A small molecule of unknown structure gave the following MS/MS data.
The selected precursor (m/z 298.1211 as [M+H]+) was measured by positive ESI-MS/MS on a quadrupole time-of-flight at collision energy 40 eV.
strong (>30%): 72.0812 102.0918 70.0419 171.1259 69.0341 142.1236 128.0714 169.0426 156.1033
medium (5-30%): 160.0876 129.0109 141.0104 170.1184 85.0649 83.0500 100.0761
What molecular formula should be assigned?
C15H20ClNO3
Structure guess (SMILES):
CC(C)(Oc1cccc(Cl)c1)C(=O)NCC1CCOC1
Compound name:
2-(3-chlorophenoxy)-2-methyl-N-[(oxolan-3-yl)methyl]propanamide
